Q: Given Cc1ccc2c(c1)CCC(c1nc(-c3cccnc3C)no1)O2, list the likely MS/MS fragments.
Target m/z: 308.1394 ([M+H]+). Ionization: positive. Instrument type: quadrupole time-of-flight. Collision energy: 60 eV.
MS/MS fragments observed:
79.042 ... 176 "C5H5N+"; 80.050 ... 212 "C5H6N+"; 90.034 ... 228 "C6H4N+"; 91.055 ... 71 "C7H7+"; 92.050 ... 60 "C6H6N+"; 105.046 ... 191; 106.054 ... 108; 107.061 ... 432; 117.046 ... 610; 119.061 ... 347; 119.086 ... 44 "C9H11+"; 132.057 ... 212 "C7H6N3+"; 133.065 ... 1000 "C9H9O+"; 134.072 ... 944 "C7H8N3+"; 135.056 ... 450; 143.061 ... 64 "C9H7N2+"; 144.057 ... 156 "C8H6N3+"; 146.072 ... 47 "C8H8N3+"; 170.072 ... 212 "C10H8N3+"; 188.082 ... 142 "C10H10N3O+"
Collision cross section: 180.4
